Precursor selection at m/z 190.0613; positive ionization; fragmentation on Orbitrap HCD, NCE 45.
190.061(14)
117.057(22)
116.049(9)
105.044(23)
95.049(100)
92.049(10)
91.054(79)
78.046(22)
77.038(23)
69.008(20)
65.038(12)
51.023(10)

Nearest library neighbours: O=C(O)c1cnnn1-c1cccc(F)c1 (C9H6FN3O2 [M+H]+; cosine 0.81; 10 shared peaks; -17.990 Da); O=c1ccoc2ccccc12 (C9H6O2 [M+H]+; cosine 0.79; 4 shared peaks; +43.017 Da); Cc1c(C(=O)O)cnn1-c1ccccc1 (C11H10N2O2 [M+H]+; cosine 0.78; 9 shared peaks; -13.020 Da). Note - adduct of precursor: [M+H]+. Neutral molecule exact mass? 189.0538. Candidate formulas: C9H7N3O2 (+1.0 ppm), C4H10F3N3S (-3.9 ppm), C6H11ClF3N (+4.3 ppm). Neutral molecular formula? C9H7N3O2. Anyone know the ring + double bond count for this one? 8. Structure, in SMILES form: O=C(O)c1cnnn1-c1ccccc1.
